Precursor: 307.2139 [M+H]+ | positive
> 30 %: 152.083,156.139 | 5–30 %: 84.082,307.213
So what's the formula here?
C16H26N4O2
Product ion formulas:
156.139 C9H18NO+; 152.083 C7H10N3O+; 84.082 C5H10N+
Informative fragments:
84.082 = tetrahydropyridinium (piperidine type)
Ring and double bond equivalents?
6
Putative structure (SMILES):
CCc1cc(NC(=O)N2CCC(OCC3CC3)CC2)n(C)n1
Which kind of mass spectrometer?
Bruker timsTOF Pro 2
Collision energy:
20 eV
Collision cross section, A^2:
185.7
